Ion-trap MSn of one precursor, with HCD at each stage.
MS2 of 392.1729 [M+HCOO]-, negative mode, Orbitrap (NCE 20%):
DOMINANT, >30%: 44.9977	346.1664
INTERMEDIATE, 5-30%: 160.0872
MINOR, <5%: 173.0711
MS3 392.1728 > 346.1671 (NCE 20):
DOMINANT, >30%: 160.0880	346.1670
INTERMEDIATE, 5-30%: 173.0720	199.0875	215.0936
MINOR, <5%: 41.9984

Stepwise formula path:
C21H22N5O3- -(CH2O2)-> C20H20N5O-
Formula: C20H21N5O
Smiles: Cc1cc2ncc(CCCNC(=O)Cn3ccc4ccccc43)cn2n1
